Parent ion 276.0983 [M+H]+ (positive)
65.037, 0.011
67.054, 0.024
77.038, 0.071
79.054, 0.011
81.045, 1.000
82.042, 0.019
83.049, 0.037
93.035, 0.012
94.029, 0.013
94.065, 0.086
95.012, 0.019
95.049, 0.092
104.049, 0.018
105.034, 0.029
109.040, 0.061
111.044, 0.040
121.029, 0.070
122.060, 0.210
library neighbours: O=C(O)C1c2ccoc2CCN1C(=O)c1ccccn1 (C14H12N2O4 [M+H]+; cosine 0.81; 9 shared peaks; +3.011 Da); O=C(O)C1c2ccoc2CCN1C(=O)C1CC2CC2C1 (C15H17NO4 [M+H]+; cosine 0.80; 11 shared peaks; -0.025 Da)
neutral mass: 275.0906
formula: C13H13N3O4
precursor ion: C13H14N3O4+
fragments: 122.060 C7H8NO+; 95.049 C6H7O+; 94.065 C6H8N+; 81.045 C4H5N2+; 77.038 C6H5+
smiles: O=C(O)C1c2ccoc2CCN1C(=O)Cc1ccn[nH]1
instrument: Bruker timsTOF Pro 2
collision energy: 60 eV
ccs: 159.8
